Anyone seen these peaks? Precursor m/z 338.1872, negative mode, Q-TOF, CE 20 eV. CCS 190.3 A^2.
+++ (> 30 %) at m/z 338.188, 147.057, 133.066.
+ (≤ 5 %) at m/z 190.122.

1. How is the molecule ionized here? [M-H]-
2. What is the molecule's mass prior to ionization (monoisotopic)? 339.1947
3. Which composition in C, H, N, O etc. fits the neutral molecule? C20H25N3O2
4. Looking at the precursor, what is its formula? C20H24N3O2-
5. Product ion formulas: 190.122 C12H16NO-; 147.057 C8H7N2O-; 133.066 C9H9O-
6. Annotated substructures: urea, benzene ring, pyridine, morpholine
7. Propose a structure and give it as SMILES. c1cccc(CCC2CN(C(=O)NC(C)c3ccncc3)CCO2)c1
8. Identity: 2-(2-phenylethyl)-N-[1-(pyridin-4-yl)ethyl]morpholine-4-carboxamide
